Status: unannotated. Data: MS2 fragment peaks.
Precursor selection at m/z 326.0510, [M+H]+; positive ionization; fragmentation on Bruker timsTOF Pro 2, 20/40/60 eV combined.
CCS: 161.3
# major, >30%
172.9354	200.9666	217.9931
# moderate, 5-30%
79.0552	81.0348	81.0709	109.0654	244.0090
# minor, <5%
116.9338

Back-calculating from [M+H]+, 326.0510 - 1.0073 yields a neutral mass of 325.0437 Da.
The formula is C13H16BrN3O2 (+3.5 ppm, RDBE 7).
Here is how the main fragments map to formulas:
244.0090 C8H11BrN3O+, loss of C5H6O
217.9931 C6H9BrN3O+, loss of C7H8O
200.9666 C6H6BrN2O+, loss of C7H11NO
172.9354 C4H2BrN2O+, loss of C9H15NO
109.0654 C7H9O+, loss of C6H8BrN3O
81.0709 C6H9+, loss of C7H8BrN3O2
81.0348 C5H5O+, loss of C8H12BrN3O
79.0552 C6H7+, loss of C7H10BrN3O2
Possible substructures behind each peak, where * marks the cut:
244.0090 *C(C)NC(=O)c1nn(CC)cc1Br
217.9931 *NC(=O)c1nn(CC)cc1Br
200.9666 *C(=O)c1nn(CC)cc1Br
172.9354 *C(=O)c1nn(*)cc1Br
Note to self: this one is N(C(=O)c1nn(CC)cc1Br)C(C)Cc1ccco1, C13H16BrN3O2.
